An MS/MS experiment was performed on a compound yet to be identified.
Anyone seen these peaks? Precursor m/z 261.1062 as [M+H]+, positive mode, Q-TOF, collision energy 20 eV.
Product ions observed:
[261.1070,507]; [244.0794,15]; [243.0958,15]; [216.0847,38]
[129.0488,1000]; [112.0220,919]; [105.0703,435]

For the [M+H]+ case the neutral comes to 261.1062 - 1.0073 = 260.0989 Da.
24 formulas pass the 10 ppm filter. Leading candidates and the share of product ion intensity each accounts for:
C11H17FN2O2S -2.1 ppm, 98%
C14H16N2OS +2.3 ppm, 100%
C7H13FN8S +8.2 ppm, 98%
Fragment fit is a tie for C14H16N2OS and C7H13FN8S. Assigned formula C14H16N2OS (+2.3 ppm, RDBE 8).
How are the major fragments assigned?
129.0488 C5H9N2S+, loss of C9H8O
112.0220 C5H6NS+, loss of C9H11NO
105.0703 C8H9+, loss of C6H8N2OS
Substructure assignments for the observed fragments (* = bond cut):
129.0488 *NCc1nc(C)cs1
112.0220 *Cc1nc(C)cs1
105.0703 *Cc1ccc(C)cc1
The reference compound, Cc1ccc(CC(=O)NCc2nc(C)cs2)cc1, has the formula C14H16N2OS.
